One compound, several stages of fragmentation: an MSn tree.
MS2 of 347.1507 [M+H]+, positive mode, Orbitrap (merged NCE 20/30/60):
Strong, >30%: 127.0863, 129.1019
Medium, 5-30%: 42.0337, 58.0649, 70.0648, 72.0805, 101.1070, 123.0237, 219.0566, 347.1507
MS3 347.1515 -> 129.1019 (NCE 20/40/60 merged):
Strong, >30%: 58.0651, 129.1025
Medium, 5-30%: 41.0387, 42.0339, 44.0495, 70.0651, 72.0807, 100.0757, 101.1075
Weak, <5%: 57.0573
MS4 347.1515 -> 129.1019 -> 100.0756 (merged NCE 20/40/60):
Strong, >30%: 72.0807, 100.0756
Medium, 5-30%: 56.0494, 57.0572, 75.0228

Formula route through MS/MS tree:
C17H20FN4O3+ -(C11H7FN2O2)-> C6H13N2O+ -(CH3N)-> C5H10NO+
Question: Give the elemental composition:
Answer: C17H19FN4O3
Question: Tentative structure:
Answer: Cc1c(NC(=O)N2CC(=O)N(C)C(C)C2)noc1-c1ccccc1F
